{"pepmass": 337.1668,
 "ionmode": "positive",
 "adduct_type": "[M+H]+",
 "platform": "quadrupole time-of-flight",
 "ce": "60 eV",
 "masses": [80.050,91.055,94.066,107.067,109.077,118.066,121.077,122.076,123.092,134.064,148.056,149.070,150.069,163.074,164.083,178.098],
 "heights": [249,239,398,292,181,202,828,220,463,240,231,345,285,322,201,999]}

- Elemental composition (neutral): C19H20N4O2
- Proposed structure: Cc1ccc(-c2cc(CN3CCc4nn(C)c(=O)cc4C3)on2)cc1
